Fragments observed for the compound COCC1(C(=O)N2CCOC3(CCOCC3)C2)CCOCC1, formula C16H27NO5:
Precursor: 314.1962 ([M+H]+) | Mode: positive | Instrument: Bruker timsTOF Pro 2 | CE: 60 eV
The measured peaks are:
#1 65.0391 <47> C5H5+
#2 67.0548 <338> C5H7+
#3 69.0706 <117> C5H9+
#4 70.0295 <99> C3H4NO+
#5 77.0393 <400> C6H5+
#6 79.0549 <468> C6H7+
#7 81.0707 <73> C6H9+
#8 91.0544 <35> C7H7+
#9 97.0652 <1000> C6H9O+
#10 110.0968 <35> C7H12N+
#11 128.0712 <40> C6H10NO2+
#12 170.1174 <49> C9H16NO2+
